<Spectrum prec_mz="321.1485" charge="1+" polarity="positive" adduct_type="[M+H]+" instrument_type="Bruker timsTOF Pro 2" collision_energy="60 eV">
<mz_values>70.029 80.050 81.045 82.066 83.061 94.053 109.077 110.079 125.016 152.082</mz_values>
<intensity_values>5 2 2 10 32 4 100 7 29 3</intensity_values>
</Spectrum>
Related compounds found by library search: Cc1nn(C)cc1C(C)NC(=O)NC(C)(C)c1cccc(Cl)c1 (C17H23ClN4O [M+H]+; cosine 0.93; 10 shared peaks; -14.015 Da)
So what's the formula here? C16H21ClN4O
What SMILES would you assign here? CC(Cc1ccccc1Cl)NC(=O)NC(C)c1cnn(C)c1
